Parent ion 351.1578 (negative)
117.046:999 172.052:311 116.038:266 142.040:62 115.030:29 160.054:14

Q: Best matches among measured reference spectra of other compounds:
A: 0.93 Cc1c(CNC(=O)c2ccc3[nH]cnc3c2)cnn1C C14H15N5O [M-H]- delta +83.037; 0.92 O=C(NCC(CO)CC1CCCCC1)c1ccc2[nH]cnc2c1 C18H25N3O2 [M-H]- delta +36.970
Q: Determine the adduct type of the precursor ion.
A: [M-H]-
Q: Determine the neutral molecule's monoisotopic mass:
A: 352.1648
Q: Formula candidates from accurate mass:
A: C10H22ClFN10O (0.0 ppm), C12H25ClF4N4O (-0.6 ppm), C18H20N6O2 (+0.9 ppm), C16H33O2PS2 (-2.5 ppm), C12H22F2N6O4 (-5.6 ppm); 58 CHNOPSFCl formulas within 10 ppm
Q: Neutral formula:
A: C18H20N6O2
Q: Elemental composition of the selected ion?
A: C18H19N6O2-
Q: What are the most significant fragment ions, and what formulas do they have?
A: 172.052 C9H6N3O-; 142.040 C8H4N3-; 117.046 C7H5N2-; 116.038 C7H4N2-
Q: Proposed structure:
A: CN1C(=O)CC(CNC(=O)c2ccc3[nH]cnc3c2)C1c1cnn(C)c1
Q: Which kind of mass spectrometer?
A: Bruker timsTOF Pro 2
Q: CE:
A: 60 eV
Q: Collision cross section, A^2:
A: 181.8
